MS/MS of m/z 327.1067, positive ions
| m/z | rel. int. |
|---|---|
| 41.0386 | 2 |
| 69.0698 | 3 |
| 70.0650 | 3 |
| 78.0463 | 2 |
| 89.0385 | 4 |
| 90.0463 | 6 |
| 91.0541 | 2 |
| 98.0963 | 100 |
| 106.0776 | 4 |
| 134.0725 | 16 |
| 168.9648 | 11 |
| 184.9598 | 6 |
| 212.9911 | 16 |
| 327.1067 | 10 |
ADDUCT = [M+H]+
NEUTRAL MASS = 326.0994
FORMULA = C15H23BrN2O
GROUPS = secondary amine, benzene ring, piperidine, aryl bromide
SMILES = CCOc1ccc(Br)cc1CNCC1CCNCC1
INSTRUMENT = Orbitrap ID-X, MSn scans merged into one pseudo-MS2
COLLISION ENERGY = merged NCE 20/30/40/60
